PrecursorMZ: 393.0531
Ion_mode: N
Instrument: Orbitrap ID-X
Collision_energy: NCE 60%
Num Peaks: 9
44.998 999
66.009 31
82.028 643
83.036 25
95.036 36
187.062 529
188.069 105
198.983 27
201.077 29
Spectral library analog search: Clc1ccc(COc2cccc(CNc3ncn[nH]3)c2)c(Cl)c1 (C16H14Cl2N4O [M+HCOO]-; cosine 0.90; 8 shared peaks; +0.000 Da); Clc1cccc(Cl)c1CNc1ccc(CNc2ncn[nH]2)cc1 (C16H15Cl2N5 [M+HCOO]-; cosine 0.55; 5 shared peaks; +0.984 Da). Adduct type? [M+HCOO]-. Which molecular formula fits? C16H14Cl2N4O. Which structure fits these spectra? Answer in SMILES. Clc1cccc(Cl)c1COc1cccc(CNc2ncn[nH]2)c1.
